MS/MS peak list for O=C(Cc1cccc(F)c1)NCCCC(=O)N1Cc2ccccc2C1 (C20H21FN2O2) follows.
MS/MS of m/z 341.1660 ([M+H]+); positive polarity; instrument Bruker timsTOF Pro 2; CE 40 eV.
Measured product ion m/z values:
86.060: 82 <C4H8NO+>, 87.044: 3, 91.055: 4 <C7H7+>, 93.070: 4 <C7H9+>, 105.070: 2 <C8H9+>, 109.045: 12 <C7H6F+>, 118.066: 3 <C8H8N+>, 119.050: 3 <C8H7O+>, 120.081: 30 <C8H10N+>, 146.061: 52, 187.124: 7, 188.108: 100
CCS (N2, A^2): 186.4
